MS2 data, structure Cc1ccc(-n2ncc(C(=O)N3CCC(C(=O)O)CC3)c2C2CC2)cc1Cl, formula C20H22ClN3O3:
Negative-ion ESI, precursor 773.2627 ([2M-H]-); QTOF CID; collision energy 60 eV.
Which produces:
128.071,"35" C6H10NO2-
140.027,"80"
231.070,"110" C13H12ClN2-
251.095,"29"
342.138,"178" C19H21ClN3O-
386.128,"999" C20H21ClN3O3-
